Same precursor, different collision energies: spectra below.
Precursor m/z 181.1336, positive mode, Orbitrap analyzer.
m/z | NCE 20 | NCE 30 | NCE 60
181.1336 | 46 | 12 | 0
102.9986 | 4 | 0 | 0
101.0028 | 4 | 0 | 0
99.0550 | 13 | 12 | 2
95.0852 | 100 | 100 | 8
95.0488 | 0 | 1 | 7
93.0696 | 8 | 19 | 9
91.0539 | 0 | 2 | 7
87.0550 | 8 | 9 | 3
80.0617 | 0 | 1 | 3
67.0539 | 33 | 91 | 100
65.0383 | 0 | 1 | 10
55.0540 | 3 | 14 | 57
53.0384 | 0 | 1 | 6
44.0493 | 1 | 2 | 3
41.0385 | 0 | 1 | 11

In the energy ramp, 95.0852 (C7H11+) starts as the base peak and 67.0539 (C5H7+) ends as it.
Adduct: [M+H]+
Fragments: 99.0550 C4H7N2O+, 95.0852 C7H11+, 93.0696 C7H9+, 67.0539 C5H7+, 65.0383 C5H5+, 55.0540 C4H7+, 41.0385 C3H5+
Formula: C10H16N2O
Name: Rilmenidine
Smiles: C1COC(NC(C2CC2)C2CC2)=N1
